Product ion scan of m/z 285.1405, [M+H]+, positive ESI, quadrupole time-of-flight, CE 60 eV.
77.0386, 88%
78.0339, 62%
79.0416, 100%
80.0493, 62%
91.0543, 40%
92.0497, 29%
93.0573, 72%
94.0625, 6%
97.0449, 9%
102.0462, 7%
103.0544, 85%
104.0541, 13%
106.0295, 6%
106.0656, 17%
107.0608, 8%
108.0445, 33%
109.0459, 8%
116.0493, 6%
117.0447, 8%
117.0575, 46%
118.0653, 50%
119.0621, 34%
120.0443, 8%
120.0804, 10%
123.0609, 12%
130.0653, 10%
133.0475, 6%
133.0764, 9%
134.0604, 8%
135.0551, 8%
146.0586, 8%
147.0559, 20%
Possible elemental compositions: C11H25ClN2O2S (+2.5 ppm), C17H17FN2O (+2.6 ppm), C10H25N2O3PS (+3.1 ppm), C15H22FO2P (-3.2 ppm), C12H23F2O3P (-7.3 ppm); 25 CHNOPSFCl formulas within 10 ppm
Molecular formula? C17H17FN2O
Count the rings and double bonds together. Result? 10
Resolved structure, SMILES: c1cc(F)cc(CCN(C(=O)c2cccnc2)C2CC2)c1
